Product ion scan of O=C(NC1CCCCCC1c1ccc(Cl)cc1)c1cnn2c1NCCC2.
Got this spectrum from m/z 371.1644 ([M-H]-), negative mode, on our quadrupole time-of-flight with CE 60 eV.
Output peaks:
67.031=0.15;92.026=0.11;94.041=0.81;119.035=0.03;119.038=0.10;120.056=0.08;122.072=0.16;137.047=1.00;147.067=0.03;163.059=0.03;165.079=0.09;343.137=0.04
